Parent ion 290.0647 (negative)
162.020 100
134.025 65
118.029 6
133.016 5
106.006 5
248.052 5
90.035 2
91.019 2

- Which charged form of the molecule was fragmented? [M-H]-
- MONOISOTOPIC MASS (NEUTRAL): 291.0707
- Which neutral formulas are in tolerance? C7H13ClF3N5O2 (+3.4 ppm), C15H11F2NO3 (+4.4 ppm), C8H14N5O5P (-4.4 ppm), C10H10ClN9 (-9.6 ppm); 43 CHNOPSFCl formulas within 10 ppm
- Composition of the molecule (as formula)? C15H11F2NO3
- Proposed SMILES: O=C1COc2cccc(OCc3ccc(F)c(F)c3)c2N1
- Molecule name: 5-[(3,4-difluorophenyl)methoxy]-3,4-dihydro-2H-1,4-benzoxazin-3-one
- Instrument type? Bruker timsTOF Pro 2
- Energy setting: 40 eV
- CCS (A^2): 161.9
